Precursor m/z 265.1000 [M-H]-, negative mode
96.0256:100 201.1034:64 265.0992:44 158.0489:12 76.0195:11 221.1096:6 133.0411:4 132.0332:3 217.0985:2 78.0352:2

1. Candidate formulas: C13H15FN2O3 (+2.3 ppm), C11H20FO4P (-3.9 ppm), C13H18N2O2S (-6.1 ppm), C8H15F5N2O2 (+7.2 ppm), C13H15F5 (-7.9 ppm); 21 CHNOPSFCl formulas within 10 ppm
2. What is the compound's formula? C13H15FN2O3
3. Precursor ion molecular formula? C13H14FN2O3-
4. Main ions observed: 201.1034 C12H13N2O-; 158.0489 C9H6N2O-; 96.0256 C5H3FN-
5. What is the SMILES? c1cncc(F)c1C(=O)NC1(C(=O)O)CCCCC1
6. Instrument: Bruker timsTOF Pro 2
7. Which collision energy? 20/40/60 eV combined
8. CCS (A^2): 160.9
